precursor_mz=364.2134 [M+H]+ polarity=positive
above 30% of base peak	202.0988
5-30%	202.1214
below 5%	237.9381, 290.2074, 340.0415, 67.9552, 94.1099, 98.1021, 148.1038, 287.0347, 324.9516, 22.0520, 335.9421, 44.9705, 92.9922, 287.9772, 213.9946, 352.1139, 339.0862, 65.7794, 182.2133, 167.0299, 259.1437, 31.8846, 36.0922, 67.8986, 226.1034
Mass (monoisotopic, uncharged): 363.2059. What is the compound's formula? C21H25N5O. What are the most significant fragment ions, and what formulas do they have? 202.0988 C11H12N3O+. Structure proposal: Cc1nn(C)c(Oc2cccnc2)c1CN1CCN(c2ccccc2)CC1. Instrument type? Bruker timsTOF Pro 2. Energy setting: 20 eV. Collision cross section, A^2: 258.7.
